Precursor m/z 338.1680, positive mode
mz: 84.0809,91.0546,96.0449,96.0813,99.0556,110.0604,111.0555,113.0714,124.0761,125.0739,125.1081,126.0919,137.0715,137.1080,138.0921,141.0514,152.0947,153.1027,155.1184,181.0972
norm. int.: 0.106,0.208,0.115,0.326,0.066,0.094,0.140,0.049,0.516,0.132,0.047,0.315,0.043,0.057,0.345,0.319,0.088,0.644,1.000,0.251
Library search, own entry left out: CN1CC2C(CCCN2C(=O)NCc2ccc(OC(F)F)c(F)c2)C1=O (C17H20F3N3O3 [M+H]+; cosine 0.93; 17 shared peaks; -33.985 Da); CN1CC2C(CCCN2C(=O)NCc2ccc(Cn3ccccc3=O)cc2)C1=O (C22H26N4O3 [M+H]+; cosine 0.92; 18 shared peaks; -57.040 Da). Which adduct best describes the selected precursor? [M+H]+. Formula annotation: C17H21F2N3O2. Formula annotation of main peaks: 155.1184 C8H15N2O+, 153.1027 C8H13N2O+, 124.0761 C7H10NO+. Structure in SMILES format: CN1CC2C(CCCN2C(=O)NC(c2ccccc2)C(F)F)C1=O. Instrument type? Bruker timsTOF Pro 2. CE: 40 eV. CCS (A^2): 179.4.
